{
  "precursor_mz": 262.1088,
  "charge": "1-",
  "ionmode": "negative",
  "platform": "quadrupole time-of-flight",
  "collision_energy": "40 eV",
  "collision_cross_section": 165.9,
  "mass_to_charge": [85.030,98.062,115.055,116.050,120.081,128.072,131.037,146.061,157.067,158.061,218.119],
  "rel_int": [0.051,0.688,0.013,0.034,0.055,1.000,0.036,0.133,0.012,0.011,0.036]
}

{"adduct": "[M-H]-", "neutral_mass": "263.1158", "formula": "C14H17NO4", "smiles": "C1(C(=O)N(C)c2cccc(C(=O)O)c2C)CCOC1"}
